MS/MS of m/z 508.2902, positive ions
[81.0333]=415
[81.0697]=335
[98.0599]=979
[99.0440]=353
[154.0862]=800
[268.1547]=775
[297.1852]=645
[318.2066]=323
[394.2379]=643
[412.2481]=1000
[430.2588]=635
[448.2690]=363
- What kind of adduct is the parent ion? [M+H]+
- Determine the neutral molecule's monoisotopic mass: 507.2832
- Formula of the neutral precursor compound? C27H41NO8
- Interpreted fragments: 430.2588 C25H36NO5+; 412.2481 C25H34NO4+; 394.2379 C25H32NO3+; 297.1852 C20H25O2+; 268.1547 C14H22NO4+; 154.0862 C8H12NO2+; 98.0599 C5H8NO+; 81.0333 C5H5O+
- To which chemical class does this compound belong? Lipids and lipid-like molecules > Fatty Acyls
- Predicted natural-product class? Fatty acids / Fatty amides / N-acyl amines
- SMILES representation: CC(=O)OC(C)C=CC(=O)NC1CC(C)C(CC=C(C)C=CC2OC(C)(O)CC3(CO3)C2O)OC1C
- Which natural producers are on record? Burkholderia thailandensis
- MS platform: Orbitrap ID-X
- Collision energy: NCE 15/20/60 merged
